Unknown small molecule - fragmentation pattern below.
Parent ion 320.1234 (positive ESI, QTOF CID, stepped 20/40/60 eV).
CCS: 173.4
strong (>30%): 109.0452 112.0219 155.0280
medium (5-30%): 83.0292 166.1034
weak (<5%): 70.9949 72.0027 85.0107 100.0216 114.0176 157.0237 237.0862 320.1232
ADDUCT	[M+H]+
FORMULA	C16H18FN3OS
SMILES	Cc1csc(CNC(=O)N(Cc2ccc(F)cc2)C2CC2)n1
